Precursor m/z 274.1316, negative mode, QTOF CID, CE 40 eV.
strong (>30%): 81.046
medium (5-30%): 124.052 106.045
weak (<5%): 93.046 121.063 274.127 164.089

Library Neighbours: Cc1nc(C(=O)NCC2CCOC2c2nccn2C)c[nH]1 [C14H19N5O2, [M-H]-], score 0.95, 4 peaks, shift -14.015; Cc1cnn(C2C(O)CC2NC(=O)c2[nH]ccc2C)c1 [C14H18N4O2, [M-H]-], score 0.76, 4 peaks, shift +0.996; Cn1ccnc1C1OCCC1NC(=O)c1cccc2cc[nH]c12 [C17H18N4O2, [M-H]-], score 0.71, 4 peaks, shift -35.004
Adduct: [M-H]-
Candidate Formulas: C13H17N5O2 (+2.4 ppm), C13H25NOS2 (+4.1 ppm), C8H18ClN9 (+5.5 ppm); 12 CHNOPSFCl formulas within 10 ppm
Formula: C13H17N5O2
Smiles: Cc1nc(C(=O)NC2CCOC2c2nccn2C)c[nH]1
Name: 2-methyl-N-[(2S,3S)-2-(1-methyl-1H-imidazol-2-yl)oxolan-3-yl]-1H-imidazole-4-carboxamide
